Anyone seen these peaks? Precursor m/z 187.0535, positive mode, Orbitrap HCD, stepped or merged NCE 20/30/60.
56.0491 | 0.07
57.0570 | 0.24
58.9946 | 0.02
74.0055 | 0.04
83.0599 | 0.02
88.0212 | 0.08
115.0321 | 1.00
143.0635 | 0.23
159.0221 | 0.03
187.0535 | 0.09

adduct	[M+H]+
candidate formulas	C7H10N2O2S (-0.4 ppm), C6H12ClFO3 (+1.7 ppm), C5H4F2N6 (-1.8 ppm), C7H7F5 (-3.1 ppm), C15H6 (-3.9 ppm); 6 CHNOPSFCl formulas within 5 ppm
formula	C7H10N2O2S
fragments	143.0635 C6H11N2S+; 115.0321 C4H7N2S+
smiles	CCOC(=O)n1ccn(C)c1=S
name	Carbimazole
